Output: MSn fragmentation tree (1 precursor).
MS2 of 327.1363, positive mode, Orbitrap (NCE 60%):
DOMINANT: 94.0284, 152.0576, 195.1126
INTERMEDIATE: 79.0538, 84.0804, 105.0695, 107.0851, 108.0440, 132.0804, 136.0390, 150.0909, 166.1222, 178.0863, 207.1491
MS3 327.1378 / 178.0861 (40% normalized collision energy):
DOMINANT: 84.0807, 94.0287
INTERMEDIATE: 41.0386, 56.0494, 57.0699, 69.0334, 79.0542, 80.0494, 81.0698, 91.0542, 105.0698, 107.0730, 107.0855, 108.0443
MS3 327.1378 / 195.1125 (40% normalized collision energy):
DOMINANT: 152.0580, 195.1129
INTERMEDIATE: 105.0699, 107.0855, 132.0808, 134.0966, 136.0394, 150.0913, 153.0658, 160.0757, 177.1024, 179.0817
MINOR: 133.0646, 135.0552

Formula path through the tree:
C15H23N2O4S+, minus C5H11NO2S gives C10H12NO2+
C15H23N2O4S+, minus C5H8O2S gives C10H15N2O2+
{"adduct": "[M+H]+", "formula": "C15H22N2O4S", "smiles": "C1CS(=O)(=O)CC1(C)NC(=O)c1cc(CC(C)C)[nH]c(=O)c1"}
